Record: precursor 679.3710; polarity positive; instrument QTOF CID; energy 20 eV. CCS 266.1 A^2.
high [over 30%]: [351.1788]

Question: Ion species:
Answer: [2M+Na]+
Question: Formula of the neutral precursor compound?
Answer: C18H24N4O2
